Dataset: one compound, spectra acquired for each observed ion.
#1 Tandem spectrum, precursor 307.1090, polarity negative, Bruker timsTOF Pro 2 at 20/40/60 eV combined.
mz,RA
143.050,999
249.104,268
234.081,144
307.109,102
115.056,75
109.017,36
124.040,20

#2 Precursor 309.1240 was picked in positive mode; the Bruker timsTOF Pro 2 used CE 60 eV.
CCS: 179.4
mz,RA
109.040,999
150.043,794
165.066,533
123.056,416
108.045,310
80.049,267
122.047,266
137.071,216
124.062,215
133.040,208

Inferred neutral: 308.1163 from 307.1090 as [M-H]-; 308.1167 from 309.1240 as [M+H]+
FORMULA	C18H16N2O3
FRAGMENTS	from the [M+H]+ precursor, 165.066 C8H9N2O2+, 150.043 C7H6N2O2+, 123.056 C6H7N2O+, 109.040 C5H5N2O+, 108.045 C6H6NO+
SMILES	c1(NC(=O)COc2ccc3ccccc3c2)ccc(OC)nc1
